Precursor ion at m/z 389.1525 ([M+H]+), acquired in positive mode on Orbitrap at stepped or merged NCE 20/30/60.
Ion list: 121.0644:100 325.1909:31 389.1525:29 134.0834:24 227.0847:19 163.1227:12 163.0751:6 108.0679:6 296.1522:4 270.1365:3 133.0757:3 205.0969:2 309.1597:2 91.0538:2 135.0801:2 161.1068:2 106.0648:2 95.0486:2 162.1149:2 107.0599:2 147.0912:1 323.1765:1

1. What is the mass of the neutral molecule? 388.1457
2. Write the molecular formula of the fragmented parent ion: C20H25N2O4S+
3. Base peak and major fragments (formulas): 325.1909 C20H25N2O2+; 134.0834 C8H10N2+; 121.0644 C8H9O+
4. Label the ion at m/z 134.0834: C8H10N2+
5. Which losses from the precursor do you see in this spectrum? O2S (sulfur dioxide) to 325.1909
6. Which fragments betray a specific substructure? 121.0644 = methoxybenzyl, 91.0538 = benzyl/tropylium
7. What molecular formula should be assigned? C20H24N2O4S
8. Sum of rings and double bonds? 10
9. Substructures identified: amide; methoxy; aniline nitrogen; sulfonamide; benzene ring
10. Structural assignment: COc1ccc(CCC(=O)Nc2ccc(N3CCCCS3(=O)=O)cc2)cc1
